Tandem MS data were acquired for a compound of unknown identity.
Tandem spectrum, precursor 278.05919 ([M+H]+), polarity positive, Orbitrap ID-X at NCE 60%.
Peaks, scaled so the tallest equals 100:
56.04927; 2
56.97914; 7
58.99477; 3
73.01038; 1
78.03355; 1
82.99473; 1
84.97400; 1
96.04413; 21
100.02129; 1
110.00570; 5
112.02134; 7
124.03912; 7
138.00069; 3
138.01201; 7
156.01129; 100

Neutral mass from [M+H]+: 278.05919 - 1.0073 = 277.0519 Da.
5 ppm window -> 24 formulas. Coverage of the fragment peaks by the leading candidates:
C12H11N3O3S -0.7 ppm, 100%
C7H12ClN7OS +2.4 ppm, 96%
C9H12FN3O4S -4.8 ppm, 100%
Rather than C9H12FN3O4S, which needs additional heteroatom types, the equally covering C12H11N3O3S is selected (-0.7 ppm, RDBE 9).
Candidate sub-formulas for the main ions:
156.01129 C6H6NO2S+, loss of C6H6N2O
112.02134 C5H6NS+, loss of C7H6N2O3
110.00570 C5H4NS+, loss of C7H8N2O3
Here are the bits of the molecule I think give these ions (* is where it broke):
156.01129 *CCc1nc(C(=O)O)cs1
112.02134 *CCc1nc(*)cs1
110.00570 *CCc1nc(*)cs1
Match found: C12H11N3O3S / O=C(O)c1csc(CCNC(=O)c2ccccn2)n1
